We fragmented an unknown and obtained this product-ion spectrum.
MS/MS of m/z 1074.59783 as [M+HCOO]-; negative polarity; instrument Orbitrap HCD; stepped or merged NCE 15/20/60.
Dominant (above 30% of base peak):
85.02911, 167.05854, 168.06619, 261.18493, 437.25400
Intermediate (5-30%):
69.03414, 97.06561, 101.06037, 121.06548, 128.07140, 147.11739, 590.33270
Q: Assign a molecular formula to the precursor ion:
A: C57H88NO18-
Q: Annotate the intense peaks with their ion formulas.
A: 101.06037 C5H9O2-, 85.02911 C4H5O2-, 69.03414 C4H5O-
Q: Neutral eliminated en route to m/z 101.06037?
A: C52H79NO16
Q: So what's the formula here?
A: C56H87NO16
Q: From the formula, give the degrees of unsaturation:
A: 14
Q: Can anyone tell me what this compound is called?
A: Temsirolimus
Q: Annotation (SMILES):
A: O=C1C(=O)N2CCCCC2C(=O)OC(C(C)CC2CCC(OC(=O)C(C)(CO)CO)C(OC)C2)CC(=O)C(C)C=C(C)C(O)C(OC)C(=O)C(C)CC(C)C=CC=CC=C(C)C(OC)CC2CCC(C)C1(O)O2
